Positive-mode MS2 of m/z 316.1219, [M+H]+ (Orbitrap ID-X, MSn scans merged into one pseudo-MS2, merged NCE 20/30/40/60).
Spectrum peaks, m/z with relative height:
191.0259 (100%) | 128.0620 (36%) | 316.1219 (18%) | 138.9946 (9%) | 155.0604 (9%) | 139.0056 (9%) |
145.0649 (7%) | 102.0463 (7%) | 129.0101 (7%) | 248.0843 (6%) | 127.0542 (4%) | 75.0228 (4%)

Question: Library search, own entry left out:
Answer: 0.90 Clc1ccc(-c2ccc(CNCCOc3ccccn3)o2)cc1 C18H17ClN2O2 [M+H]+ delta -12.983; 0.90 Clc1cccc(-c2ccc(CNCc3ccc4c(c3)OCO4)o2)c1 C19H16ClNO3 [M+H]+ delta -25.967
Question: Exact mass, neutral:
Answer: 315.1138
Question: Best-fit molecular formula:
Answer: C17H18ClN3O
Question: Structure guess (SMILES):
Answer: c1cc(Cl)cc(-c2ccc(CNCCCn3ccnc3)o2)c1
